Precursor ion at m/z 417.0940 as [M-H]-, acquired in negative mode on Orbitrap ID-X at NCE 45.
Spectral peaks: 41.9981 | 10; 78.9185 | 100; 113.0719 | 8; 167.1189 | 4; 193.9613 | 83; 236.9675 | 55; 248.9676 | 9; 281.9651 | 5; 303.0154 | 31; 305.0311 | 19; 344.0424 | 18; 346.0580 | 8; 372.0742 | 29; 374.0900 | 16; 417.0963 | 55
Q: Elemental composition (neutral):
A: C19H23BrN4O2
Q: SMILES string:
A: NC(=O)C1CCCN1C1CCN(C(=O)c2cc3c(Br)cccc3[nH]2)CC1
